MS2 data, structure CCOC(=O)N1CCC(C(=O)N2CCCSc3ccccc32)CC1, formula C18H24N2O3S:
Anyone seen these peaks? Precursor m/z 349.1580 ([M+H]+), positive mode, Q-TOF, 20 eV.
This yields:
High (above 30% of base peak) | 303.1165 [C16H19N2O2S+]; 224.0741; 184.0979 [C9H14NO3+]
Mid (5-30%) | 156.1028 [C8H14NO2+]; 220.1001; 100.1117 [C6H14N+]; 349.1573 [C18H25N2O3S+]; 192.0488 [C10H10NOS+]; 305.1158
Low (below 5%) | 128.0711 [C6H10NO2+]; 166.0697 [C9H12NS+]; 130.0659 [C9H8N+]; 128.1072 [C7H14NO+]; 260.1101 [C15H18NOS+]
